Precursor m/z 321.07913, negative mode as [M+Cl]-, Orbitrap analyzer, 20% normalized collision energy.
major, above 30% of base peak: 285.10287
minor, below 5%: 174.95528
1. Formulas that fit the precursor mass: C11H18N4O3S (-0.8 ppm), C11H24ClO4P (-1.2 ppm), C12H24Cl2O3 (-1.8 ppm), C12H11FN8 (+2.3 ppm); 17 CHNOPSFCl formulas within 5 ppm
2. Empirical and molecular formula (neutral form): C11H18N4O3S
3. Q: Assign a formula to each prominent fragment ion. 285.10287 C11H17N4O3S-
4. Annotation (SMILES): c1(S(=O)(=O)NC2CCN(C(=O)CC)C2)ccnn1C
